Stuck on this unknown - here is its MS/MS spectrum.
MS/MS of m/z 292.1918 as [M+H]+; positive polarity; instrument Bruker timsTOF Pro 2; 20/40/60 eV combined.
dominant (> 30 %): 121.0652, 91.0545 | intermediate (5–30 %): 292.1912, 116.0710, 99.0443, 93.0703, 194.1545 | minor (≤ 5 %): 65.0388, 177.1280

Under [M+H]+, neutral M equals 292.1918 - 1.0073 = 291.1845 Da.
There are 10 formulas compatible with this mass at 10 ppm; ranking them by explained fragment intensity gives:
C17H25NO3 +3.7 ppm, 100%
C15H22FN5 -4.8 ppm, 43%
C11H26N5O2P +7.3 ppm, 17%
C10H22FN7O2 +9.0 ppm, 17%
m/z 116.0710 unexplained by C15H22FN5; explained by C17H25NO3 as C5H10NO2+.
Taking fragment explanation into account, C17H25NO3 ranks highest (+3.7 ppm; RDBE 6).
Product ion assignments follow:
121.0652 C8H9O+, loss of C9H17NO2
116.0710 C5H10NO2+, loss of C12H16O
99.0443 C5H7O2+, loss of C12H19NO
93.0703 C7H9+, loss of C10H17NO3
91.0545 C7H7+, loss of C10H19NO3; benzyl/tropylium
For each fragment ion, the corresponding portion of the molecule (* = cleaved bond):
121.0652 *Cc1ccccc1OC
116.0710 *NC(=O)C1CCOC1
99.0443 *C(=O)C1CCOC1
93.0703 *Cc1ccccc1*
The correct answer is N-[1-(2-methoxyphenyl)-3-methylbutan-2-yl]oxolane-3-carboxamide, C17H25NO3, SMILES COc1ccccc1CC(NC(=O)C1CCOC1)C(C)C.
